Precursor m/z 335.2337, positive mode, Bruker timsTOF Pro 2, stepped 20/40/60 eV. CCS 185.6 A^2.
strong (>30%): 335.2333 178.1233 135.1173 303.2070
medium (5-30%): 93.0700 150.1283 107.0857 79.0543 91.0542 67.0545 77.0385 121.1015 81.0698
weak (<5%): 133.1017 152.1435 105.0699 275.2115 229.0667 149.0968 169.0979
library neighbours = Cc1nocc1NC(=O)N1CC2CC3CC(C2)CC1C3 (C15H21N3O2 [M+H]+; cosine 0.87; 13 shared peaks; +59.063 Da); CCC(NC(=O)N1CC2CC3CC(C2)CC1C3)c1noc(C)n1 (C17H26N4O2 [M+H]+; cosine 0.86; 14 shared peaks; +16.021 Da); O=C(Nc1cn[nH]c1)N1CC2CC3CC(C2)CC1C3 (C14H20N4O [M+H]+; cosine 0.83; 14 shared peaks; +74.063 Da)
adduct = [M+H]+
neutral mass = 334.2256
formula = C19H30N2O3
neutral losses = CH4O (methanol) to 303.2070
smiles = C1C2CC3CC(C2)CN(C(=O)NCC2(C(=O)OC)CCCC2)C1C3
